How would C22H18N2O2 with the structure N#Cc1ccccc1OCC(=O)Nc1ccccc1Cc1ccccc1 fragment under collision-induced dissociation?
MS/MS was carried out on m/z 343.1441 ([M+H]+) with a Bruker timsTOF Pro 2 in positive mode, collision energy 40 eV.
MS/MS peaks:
Dominant: [91.055]
Intermediate: [118.066	119.073]
Minor: [106.065	132.045	147.069	182.097	196.113]
